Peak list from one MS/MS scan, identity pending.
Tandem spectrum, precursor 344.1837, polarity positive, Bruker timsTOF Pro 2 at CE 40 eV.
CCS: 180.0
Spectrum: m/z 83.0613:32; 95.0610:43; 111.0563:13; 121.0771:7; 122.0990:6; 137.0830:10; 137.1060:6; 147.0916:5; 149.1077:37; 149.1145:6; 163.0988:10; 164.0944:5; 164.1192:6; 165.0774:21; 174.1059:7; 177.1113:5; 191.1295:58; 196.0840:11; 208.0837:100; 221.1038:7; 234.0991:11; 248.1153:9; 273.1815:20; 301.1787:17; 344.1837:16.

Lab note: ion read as [M+H]+, so M = 344.1837 - 1.0073 = 343.1764 Da.
Formula: C16H21N7O2, +2.2 ppm, RDBE 10 (one of 41 candidates at 10 ppm).
Product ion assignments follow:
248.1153 C11H14N5O2+, loss of C5H8N2
234.0991 C10H12N5O2+, loss of C6H10N2
221.1038 C10H13N4O2+, loss of C6H9N3
208.0837 C8H10N5O2+, loss of C8H12N2
196.0840 C7H10N5O2+, loss of C9H12N2
149.1077 C9H13N2+, loss of C7H9N5O2
137.0830 C6H9N4+, loss of C10H13N3O2
95.0610 C5H7N2+, loss of C11H15N5O2
83.0613 C4H7N2+, loss of C12H15N5O2
Fragment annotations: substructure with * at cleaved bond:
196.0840 *N(*)c1nc2c(c(=O)[nH]c(=O)n2C)n1C
149.1077 *CCCC(C*)c1cnn(C)c1
95.0610 *C(*)c1cnn(C)c1
83.0613 *c1cnn(C)c1
Best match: n1(C)cc(C2CCCN(c3nc4c(c(=O)[nH]c(=O)n4C)n3C)C2)cn1 [C16H21N7O2]
